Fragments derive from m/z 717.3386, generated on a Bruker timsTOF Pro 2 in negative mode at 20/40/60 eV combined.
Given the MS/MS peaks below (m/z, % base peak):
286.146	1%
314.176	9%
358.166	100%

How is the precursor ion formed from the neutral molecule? [2M-H]-
What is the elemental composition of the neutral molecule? C20H25NO5
Precursor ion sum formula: C40H49N2O10-
Assign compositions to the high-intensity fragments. 358.166 C20H24NO5-, 314.176 C19H24NO3-
Structural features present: carboxylic acid; amide; benzene ring; piperidine
Candidate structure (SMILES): O=C(O)CCC1CCCCN1C(=O)C1CC1c1ccc2c(c1)OCCO2
